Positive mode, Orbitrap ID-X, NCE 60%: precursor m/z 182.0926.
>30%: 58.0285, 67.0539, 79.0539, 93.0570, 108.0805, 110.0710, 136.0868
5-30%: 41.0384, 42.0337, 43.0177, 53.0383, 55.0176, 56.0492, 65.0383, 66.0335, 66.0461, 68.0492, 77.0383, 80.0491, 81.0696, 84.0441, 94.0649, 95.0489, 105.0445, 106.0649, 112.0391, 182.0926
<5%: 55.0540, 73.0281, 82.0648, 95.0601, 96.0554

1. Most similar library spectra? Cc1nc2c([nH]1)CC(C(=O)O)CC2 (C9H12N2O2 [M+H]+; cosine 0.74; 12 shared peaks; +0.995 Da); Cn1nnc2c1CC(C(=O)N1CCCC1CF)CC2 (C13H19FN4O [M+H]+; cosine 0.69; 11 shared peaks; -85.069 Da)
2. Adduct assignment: [M+H]+
3. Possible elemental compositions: C8H11N3O2 (+1.1 ppm)
4. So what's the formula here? C8H11N3O2
5. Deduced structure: Cn1nnc2c1CC(C(=O)O)CC2
